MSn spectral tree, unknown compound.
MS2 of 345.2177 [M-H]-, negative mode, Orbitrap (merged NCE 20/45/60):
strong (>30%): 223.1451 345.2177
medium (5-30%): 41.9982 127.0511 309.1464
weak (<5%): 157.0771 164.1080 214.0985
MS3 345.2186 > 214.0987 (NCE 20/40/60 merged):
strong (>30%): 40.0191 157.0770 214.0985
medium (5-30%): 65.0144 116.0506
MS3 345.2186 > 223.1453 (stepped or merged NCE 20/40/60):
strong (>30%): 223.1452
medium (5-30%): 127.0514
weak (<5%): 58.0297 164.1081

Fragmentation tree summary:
C20H29N2O3- -(C8H10O)-> C12H19N2O2-
Chemical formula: C20H30N2O3
Which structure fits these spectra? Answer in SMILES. C1=CCCC(C(=O)NC2COCC2NC(=O)C2CCC=CCC2)CC1
